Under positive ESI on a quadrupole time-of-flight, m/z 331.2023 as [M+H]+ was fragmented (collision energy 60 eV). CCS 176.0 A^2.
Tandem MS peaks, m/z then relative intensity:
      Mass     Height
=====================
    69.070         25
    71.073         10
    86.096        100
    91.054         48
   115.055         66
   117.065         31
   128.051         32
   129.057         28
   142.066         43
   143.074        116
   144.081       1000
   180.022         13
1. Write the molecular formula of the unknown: C19H26N2O3
2. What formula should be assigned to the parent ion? C19H27N2O3+
3. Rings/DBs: 8
4. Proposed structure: [nH]1cc(CC(=O)NC(C(=O)OCC)C(C)(C)C)c2c(C)cccc12
5. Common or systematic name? ethyl (2S)-3,3-dimethyl-2-[2-(4-methyl-1H-indol-3-yl)acetamido]butanoate
